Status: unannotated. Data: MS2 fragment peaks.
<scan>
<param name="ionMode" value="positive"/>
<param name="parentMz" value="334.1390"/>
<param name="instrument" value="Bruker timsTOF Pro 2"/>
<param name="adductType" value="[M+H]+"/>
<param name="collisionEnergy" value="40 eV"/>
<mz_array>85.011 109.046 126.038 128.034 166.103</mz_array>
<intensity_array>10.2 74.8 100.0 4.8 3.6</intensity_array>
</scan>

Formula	C17H20FN3OS
Smiles	Cc1nc(C(C)NC(=O)N(Cc2ccccc2F)C2CC2)cs1
Name	1-cyclopropyl-1-[(2-fluorophenyl)methyl]-3-[1-(2-methyl-1,3-thiazol-4-yl)ethyl]urea
